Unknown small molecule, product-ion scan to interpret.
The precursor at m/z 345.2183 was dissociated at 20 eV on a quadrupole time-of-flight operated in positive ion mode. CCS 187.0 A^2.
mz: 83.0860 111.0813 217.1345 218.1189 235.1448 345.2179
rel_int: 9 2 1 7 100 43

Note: [M+H]+ assumed; M = 345.2183 - 1.0073 = 344.2110 Da.
Considering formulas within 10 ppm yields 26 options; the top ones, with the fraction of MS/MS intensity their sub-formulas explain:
C17H29FN2O4 -0.3 ppm, 100%
C20H28N2O3 +3.0 ppm, 100%
C15H29ClN6O +5.5 ppm, 100%
Tie-break: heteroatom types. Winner C20H28N2O3 (+3.0 ppm, RDBE 8); runner-up C17H29FN2O4 needs more element kinds.
MS2 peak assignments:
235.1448 C13H19N2O2+, loss of C7H10O
218.1189 C13H16NO2+, loss of C7H13NO
83.0860 C6H11+, loss of C14H18N2O3
Annotated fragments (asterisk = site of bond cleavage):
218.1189 *C1CCN(C(=O)COc2ccccc2)CC1
83.0860 *C1CCCCC1
Pretty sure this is O=C(NC1CCN(C(=O)COc2ccccc2)CC1)C1CCCCC1 - formula checks out as C20H28N2O3.
